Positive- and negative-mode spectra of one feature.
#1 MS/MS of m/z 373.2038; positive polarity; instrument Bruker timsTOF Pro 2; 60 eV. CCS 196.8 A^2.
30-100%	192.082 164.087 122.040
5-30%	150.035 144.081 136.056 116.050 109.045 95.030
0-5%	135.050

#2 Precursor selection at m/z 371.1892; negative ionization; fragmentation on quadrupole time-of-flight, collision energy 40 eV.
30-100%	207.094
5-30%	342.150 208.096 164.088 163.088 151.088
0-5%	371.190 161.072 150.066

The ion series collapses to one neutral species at 372.1965 from 373.2038 as [M+H]+; 372.1965 from 371.1892 as [M-H]-.
FORMULA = C20H25FN4O2
FRAGMENTS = from the [M+H]+ precursor, 192.082 C11H11FNO+; 164.087 C10H11FN+; 144.081 C10H10N+; 122.040 C7H5FN+; 109.045 C7H6F+
SMILES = CCc1n[nH]c(=O)c(CNC(=O)c2ccc(N3CCCC3)c(F)c2)c1CC
